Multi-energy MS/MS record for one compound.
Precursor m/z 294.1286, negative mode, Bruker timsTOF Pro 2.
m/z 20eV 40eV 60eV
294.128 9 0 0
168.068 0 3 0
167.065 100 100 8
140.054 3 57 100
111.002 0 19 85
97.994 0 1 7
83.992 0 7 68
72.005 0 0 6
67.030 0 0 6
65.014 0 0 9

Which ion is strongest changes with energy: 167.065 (C8H11N2S-) at the low end, 140.054 (C7H10NS-) at the high end.
ADDUCT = [M-H]-
FRAGMENTS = 167.065 C8H11N2S-; 140.054 C7H10NS-; 111.002 C4H3N2S-; 83.992 C3H2NS-
FORMULA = C14H21N3O2S
SMILES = CC1OCCC1NC(=O)Nc1nc2c(s1)CCC2(C)C
